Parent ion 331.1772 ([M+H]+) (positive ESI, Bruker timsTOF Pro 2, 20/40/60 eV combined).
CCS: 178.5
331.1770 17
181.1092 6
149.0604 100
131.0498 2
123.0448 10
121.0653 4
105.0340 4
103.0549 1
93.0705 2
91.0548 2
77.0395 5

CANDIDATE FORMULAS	C17H22N4O3 (+2.2 ppm), C17H30O2S2 (+3.6 ppm), C9H26N6O5S (+4.2 ppm); 39 CHNOPSFCl formulas within 10 ppm
FORMULA	C17H22N4O3
FRAGMENTS	181.1092 C8H13N4O+; 149.0604 C9H9O2+; 123.0448 C7H7O2+; 121.0653 C8H9O+; 105.0340 C7H5O+; 77.0395 C6H5+
SMILES	COC1CC(c2nc(C)n[nH]2)N(Cc2ccc3c(c2)OCCO3)C1
